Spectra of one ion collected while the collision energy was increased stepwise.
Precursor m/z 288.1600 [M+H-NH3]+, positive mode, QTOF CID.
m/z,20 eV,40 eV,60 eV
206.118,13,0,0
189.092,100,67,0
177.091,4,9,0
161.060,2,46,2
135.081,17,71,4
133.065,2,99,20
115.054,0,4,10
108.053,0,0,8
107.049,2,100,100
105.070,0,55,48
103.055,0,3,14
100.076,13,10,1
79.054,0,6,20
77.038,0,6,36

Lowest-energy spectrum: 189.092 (C12H13O2+) on top. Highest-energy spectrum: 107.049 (C7H7O+) on top.
1. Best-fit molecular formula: C17H24N2O3
2. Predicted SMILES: CCOc1ccc(CC(CNC(=O)C2CCC2)C(N)=O)cc1
